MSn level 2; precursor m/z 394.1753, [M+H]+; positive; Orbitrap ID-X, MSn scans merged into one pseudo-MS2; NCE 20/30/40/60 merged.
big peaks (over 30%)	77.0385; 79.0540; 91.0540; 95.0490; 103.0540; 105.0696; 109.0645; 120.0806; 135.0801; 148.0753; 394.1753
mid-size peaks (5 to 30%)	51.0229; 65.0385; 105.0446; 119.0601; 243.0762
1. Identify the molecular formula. C22H23N3O4
2. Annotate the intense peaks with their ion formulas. 135.0801 C9H11O+, 120.0806 C8H10N+, 105.0696 C8H9+, 91.0540 C7H7+, 79.0540 C6H7+
3. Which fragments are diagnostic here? 91.0540 = benzyl/tropylium; 77.0385 = phenyl
4. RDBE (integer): 13
5. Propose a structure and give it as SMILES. COc1ccccc1CCNC(=O)c1nn(-c2ccccc2C)c(=O)cc1OC
